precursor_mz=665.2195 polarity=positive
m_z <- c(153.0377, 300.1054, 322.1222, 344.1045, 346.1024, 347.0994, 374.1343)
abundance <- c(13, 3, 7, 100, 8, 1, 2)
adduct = [2M+Na]+
formula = C15H19N3O3S
instrument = Bruker timsTOF Pro 2
collision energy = 20/40/60 eV combined
ccs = 260.4
